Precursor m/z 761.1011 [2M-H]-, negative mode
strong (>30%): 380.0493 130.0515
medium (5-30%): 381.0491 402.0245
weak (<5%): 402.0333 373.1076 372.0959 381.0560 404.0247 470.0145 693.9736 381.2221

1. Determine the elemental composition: C16H16ClN3O4S
2. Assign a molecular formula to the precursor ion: C32H31Cl2N6O8S2-
3. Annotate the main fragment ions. 130.0515 C5H8NO3-
4. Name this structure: 4-({5-[(2-chlorophenyl)methyl]-1,3-thiazol-2-yl}carbamoyl)morpholine-2-carboxylic acid
5. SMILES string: O=C(O)C1CN(C(=O)Nc2ncc(Cc3ccccc3Cl)s2)CCO1
6. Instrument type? Bruker timsTOF Pro 2
7. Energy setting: 20 eV
8. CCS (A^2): 247.5
